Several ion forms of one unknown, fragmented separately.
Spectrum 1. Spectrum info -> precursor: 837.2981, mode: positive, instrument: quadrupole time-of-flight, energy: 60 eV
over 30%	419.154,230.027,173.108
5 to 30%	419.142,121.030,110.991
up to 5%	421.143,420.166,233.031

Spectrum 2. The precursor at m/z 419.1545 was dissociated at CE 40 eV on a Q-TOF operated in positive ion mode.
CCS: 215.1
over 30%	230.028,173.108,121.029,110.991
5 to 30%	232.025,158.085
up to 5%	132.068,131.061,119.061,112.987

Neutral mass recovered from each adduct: 418.1454 from 837.2981 as [2M+H]+, 418.1472 from 419.1545 as [M+H]+.
formula	C23H22N4O2S
fragments	from the [M+H]+ precursor, 230.028 C12H8NO2S+, 173.108 C11H13N2+, 158.085 C10H10N2+, 119.061 C7H7N2+, 110.991 C5H3OS+
smiles	CC(C)C(NC(=O)c1ccc(NC(=O)c2cccs2)cc1)c1nc2ccccc2[nH]1
name	N-(4-{[1-(1H-1,3-benzodiazol-2-yl)-2-methylpropyl]carbamoyl}phenyl)thiophene-2-carboxamide
